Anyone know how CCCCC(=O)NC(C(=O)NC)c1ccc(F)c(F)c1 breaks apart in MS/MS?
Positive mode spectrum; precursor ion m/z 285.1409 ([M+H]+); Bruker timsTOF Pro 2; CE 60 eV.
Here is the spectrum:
+++ (30-100%): [115.037, 156.062]
++ (5-30%): [142.047]
+ (0-5%): [237.120]
